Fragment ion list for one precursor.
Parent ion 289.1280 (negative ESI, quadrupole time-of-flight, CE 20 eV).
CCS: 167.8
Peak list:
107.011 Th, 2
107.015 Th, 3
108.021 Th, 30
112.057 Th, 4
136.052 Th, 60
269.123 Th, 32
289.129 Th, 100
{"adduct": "[M-H]-", "neutral_losses": "FH (hydrogen fluoride) to 269.123", "formula": "C12H17F3N4O", "smiles": "CCn1cc(NC(=O)N2CCC(C(F)(F)F)CC2)cn1"}
